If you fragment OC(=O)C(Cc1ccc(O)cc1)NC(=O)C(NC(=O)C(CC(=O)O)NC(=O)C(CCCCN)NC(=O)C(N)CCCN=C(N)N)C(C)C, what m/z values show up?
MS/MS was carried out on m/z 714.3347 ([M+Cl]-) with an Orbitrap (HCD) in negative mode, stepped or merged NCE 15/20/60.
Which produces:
119.0495 , 100 <C8H7O->
144.1141 , 13 <C6H14N3O->
151.0869 , 19
152.0707 , 32
169.0977 , 14
180.0657 , 41
191.0818 , 21
240.1816 , 34
258.1924 , 46 <C11H24N5O2->
678.3568 , 28 <C30H48N9O9->
